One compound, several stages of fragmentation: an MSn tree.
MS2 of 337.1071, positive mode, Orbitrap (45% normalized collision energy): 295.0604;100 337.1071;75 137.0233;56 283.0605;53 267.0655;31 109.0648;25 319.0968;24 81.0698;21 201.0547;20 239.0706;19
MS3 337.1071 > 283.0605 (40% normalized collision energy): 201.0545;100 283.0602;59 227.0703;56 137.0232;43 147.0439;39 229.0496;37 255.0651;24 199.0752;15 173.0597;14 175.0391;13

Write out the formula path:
C20H17O5+ -(C4H6)-> C16H11O5+
1. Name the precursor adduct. [M+H]+
2. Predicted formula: C20H16O5
3. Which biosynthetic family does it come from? Shikimates and Phenylpropanoids > Isoflavonoids > Isoflavones
4. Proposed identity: Glabrone
5. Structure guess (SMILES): CC1(C)C=Cc2c(ccc(-c3coc4cc(O)ccc4c3=O)c2O)O1
6. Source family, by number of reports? Fabaceae
